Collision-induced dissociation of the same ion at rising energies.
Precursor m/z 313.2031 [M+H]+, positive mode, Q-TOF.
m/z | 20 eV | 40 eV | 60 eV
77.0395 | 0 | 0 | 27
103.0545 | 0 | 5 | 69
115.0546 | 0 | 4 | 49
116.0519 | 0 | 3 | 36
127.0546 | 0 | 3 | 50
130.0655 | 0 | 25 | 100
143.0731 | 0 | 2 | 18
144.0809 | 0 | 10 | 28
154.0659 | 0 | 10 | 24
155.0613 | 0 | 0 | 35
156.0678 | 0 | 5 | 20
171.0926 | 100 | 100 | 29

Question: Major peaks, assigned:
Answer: 171.0926 C11H11N2+, 156.0678 C10H8N2+, 155.0613 C10H7N2+, 154.0659 C11H8N+, 77.0395 C6H5+
Question: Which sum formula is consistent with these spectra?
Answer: C18H24N4O
Question: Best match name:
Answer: 2-{cyclopentyl[(1-methyl-3-phenyl-1H-pyrazol-4-yl)methyl]amino}acetamide
Question: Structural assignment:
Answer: Cn1cc(CN(CC(N)=O)C2CCCC2)c(-c2ccccc2)n1
